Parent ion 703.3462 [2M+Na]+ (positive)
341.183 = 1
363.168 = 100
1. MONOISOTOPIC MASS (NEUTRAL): 340.1787
2. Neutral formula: C20H24N2O3
3. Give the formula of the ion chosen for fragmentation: C40H48N4NaO6+
4. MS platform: Bruker timsTOF Pro 2
5. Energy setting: 20 eV
6. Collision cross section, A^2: 267.6
